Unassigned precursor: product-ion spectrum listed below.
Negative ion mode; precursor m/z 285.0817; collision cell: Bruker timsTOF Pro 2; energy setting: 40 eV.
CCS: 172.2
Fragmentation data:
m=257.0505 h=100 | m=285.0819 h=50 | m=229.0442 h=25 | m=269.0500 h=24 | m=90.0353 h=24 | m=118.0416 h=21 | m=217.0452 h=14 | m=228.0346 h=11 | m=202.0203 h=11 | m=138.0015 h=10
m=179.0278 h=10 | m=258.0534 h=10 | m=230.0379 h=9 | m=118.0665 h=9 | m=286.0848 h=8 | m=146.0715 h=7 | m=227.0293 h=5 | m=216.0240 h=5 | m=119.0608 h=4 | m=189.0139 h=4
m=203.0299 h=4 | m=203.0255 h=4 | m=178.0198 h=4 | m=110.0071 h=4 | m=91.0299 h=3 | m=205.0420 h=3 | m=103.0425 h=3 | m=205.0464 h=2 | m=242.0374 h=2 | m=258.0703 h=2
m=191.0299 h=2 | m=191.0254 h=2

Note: [M-H]- assumed; M = 285.0817 + 1.0073 = 286.0890 Da.
39 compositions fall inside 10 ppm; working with C14H14N4OS (+0.5 ppm; RDBE 10).
Fragment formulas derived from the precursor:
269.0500 C13H9N4OS-, loss of CH4
257.0505 C12H9N4OS-, loss of ethylene (C2H4)
179.0278 C8H7N2OS-, loss of C6H6N2
119.0608 C7H7N2-, loss of C7H6N2OS
90.0353 C6H4N-, loss of C8H9N3OS
This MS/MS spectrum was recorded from CCn1nccc1C=Cc1nc(=O)c2c(C)csc2[nH]1, which has the formula C14H14N4OS.
